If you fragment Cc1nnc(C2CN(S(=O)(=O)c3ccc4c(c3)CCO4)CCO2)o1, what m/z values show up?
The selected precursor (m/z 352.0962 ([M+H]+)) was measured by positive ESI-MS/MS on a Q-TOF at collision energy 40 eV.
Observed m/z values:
1) pk 91.055 145 C7H7+
2) pk 111.056 28 C5H7N2O+
3) pk 119.050 1000 C8H7O+
4) pk 135.045 437
5) pk 147.056 63
6) pk 183.012 448 C8H7O3S+
CCS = 177.0
